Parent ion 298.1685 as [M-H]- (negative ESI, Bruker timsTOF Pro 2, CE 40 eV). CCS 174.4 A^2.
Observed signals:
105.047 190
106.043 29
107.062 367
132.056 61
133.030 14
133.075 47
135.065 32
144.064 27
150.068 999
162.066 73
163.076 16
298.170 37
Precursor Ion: C16H20N5O-
Fragments: 150.068 C7H8N3O-; 107.062 C6H7N2-; 105.047 C6H5N2-
Formula: C16H21N5O
Smiles: Cn1nccc1C1CCCN(C(=O)c2n[nH]c3c2CCC3)C1
Name: 1-{1H,4H,5H,6H-cyclopenta[c]pyrazole-3-carbonyl}-3-(1-methyl-1H-pyrazol-5-yl)piperidine
